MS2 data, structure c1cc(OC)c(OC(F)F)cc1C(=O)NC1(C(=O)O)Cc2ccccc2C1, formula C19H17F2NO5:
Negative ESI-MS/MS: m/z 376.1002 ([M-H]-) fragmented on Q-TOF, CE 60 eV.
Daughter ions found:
# MAJOR [30-100%]
108.0217 115.0553 [C9H7-] 158.0183 [C7H4F2O2-] 158.0610 [C10H8NO-]
# MODERATE [5-30%]
110.0174 130.0653 [C9H8N-] 133.0167 134.0246 [C7H4NO2-] 136.0193 140.0507 [C10H6N-] 151.0277 184.0229 [C8H4F2NO2-] 248.0714 [C16H10NO2-] 264.0674 [C13H11FNO4-] 266.0835 [C13H13FNO4-] 267.0913 [C13H14FNO4-]
